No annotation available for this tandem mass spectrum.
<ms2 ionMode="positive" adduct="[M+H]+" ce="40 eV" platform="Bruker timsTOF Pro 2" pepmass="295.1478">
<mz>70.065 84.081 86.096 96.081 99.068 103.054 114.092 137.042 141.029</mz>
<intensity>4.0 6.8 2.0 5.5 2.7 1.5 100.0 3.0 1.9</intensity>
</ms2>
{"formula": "C15H22N2O2S", "groups": "amide; tertiary amine; morpholine; pyrrolidine; thiophene", "name": "2-(2-methylmorpholin-4-yl)-1-[2-(thiophen-2-yl)pyrrolidin-1-yl]ethan-1-one", "smiles": "CC1CN(CC(=O)N2CCCC2c2cccs2)CCO1"}
